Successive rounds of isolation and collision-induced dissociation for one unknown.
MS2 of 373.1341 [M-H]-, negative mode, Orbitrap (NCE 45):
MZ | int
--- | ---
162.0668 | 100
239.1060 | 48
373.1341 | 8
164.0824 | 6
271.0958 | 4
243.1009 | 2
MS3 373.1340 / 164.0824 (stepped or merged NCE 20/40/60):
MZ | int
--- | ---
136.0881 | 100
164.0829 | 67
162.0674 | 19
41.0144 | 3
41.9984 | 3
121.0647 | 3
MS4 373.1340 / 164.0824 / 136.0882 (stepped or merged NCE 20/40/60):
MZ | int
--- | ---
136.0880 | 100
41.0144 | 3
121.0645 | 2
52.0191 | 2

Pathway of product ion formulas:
C18H21N4O3S-, minus C10H11NO2S gives C8H10N3O-, minus CO gives C7H10N3-
{"formula": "C18H22N4O3S", "smiles": "Cc1c(NC(=O)c2ccc(S(=O)(=O)N3CCCC3)cc2)n[nH]c1C1CC1"}
